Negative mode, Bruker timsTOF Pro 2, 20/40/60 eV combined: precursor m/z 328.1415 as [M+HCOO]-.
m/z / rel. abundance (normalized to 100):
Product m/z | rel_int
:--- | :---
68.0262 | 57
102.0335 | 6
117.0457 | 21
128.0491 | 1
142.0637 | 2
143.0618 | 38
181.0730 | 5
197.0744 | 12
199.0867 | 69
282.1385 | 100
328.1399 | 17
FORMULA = C15H17N5O
SMILES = N#Cc1ccc(N2CCCC(O)(Cn3ccnn3)C2)cc1
